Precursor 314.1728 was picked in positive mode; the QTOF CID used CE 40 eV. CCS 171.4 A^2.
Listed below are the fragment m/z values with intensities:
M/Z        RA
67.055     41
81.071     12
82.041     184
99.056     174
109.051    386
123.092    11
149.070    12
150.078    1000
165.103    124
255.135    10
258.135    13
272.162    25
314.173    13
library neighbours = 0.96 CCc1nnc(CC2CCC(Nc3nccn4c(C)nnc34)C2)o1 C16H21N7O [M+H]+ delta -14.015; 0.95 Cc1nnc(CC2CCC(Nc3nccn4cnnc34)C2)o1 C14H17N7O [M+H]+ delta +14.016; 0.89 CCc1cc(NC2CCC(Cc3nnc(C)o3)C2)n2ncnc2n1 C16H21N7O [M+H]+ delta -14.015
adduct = [M+H]+
formula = C15H19N7O
fragments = 165.103 C9H13N2O+, 150.078 C6H8N5+, 99.056 C4H7N2O+, 67.055 C5H7+
smiles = Cc1nnc(CC2CCC(Nc3nccn4c(C)nnc34)C2)o1
